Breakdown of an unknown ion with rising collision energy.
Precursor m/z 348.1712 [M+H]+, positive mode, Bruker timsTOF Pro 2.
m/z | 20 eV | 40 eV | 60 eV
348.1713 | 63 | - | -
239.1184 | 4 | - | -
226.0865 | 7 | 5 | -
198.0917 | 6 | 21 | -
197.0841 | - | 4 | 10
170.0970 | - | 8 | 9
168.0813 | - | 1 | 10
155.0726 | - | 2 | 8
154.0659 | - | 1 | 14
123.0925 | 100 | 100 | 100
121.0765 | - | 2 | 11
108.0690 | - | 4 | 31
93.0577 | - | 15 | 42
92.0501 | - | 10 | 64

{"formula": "C21H21N3O2", "smiles": "O=C(Cc1cccc(OCc2cccnc2)c1)N(C)c1cccc(C)n1", "name": "N-methyl-N-(6-methylpyridin-2-yl)-2-{3-[(pyridin-3-yl)methoxy]phenyl}acetamide"}
